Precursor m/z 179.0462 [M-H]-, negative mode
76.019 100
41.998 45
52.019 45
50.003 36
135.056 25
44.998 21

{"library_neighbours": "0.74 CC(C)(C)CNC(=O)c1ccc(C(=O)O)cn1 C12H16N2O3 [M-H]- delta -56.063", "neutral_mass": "180.0535", "formula": "C8H8N2O3", "precursor_ion": "C8H7N2O3-", "diagnostic_ions": "41.998 = cyanate", "smiles": "CNC(=O)c1ccc(C(=O)O)cn1", "instrument": "Orbitrap ID-X", "collision_energy": "NCE 60"}
